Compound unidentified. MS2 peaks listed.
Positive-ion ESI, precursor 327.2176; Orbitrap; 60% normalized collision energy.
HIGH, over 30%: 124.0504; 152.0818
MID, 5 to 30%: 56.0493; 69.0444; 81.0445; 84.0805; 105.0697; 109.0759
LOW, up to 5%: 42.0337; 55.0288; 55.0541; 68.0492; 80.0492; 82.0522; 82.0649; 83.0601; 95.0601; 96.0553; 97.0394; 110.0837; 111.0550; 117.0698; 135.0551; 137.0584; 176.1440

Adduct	[M+H]+
Neutral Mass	326.2107
Precursor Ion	C19H27N4O+
Fragments	152.0818 C7H10N3O+, 124.0504 C5H6N3O+, 105.0697 C8H9+
Diagnostic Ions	84.0805 = tetrahydropyridinium (piperidine type)
Formula	C19H26N4O
Rdbe	9
Groups	urea; benzene ring; piperidine; pyrazole
Smiles	c1ccc(C)c(C2CCN(C(=O)Nc3cn(C)nc3CC)CC2)c1
